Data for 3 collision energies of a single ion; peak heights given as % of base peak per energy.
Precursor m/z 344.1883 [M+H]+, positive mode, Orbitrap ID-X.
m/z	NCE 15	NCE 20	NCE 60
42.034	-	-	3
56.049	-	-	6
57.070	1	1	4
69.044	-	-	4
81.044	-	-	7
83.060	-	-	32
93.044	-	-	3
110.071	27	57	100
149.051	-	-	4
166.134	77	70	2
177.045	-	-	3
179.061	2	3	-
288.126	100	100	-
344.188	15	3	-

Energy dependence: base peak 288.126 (C14H15FN5O+) at low CE -> 110.071 (C5H8N3+) at high CE.
fragments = 288.126 C14H15FN5O+; 166.134 C9H16N3+; 110.071 C5H8N3+
formula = C18H22FN5O
smiles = Cc1cc(-c2noc(C(C)Nc3cnn(C(C)(C)C)c3)n2)ccc1F
